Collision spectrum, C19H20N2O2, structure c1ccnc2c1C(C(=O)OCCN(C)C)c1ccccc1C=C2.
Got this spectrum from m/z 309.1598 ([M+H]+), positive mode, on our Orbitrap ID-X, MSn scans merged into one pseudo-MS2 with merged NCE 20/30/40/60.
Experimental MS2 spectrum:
72.0805   1000; 194.0964   88; 309.1602   81; 192.0807   68; 220.0758   42; 191.0729   36; 70.0648   33; 44.0493   29
